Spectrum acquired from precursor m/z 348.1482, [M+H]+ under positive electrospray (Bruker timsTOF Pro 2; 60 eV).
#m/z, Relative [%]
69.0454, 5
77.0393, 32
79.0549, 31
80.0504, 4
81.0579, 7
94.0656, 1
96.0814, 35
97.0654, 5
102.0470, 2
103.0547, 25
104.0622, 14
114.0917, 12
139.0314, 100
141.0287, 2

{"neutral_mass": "347.1401", "precursor_ion": "C18H23ClN3O2+", "formula": "C18H22ClN3O2", "rdbe": "9", "smiles": "Cc1ccc(CC(=O)NC2CC(Cn3cccn3)CC2O)c(Cl)c1"}
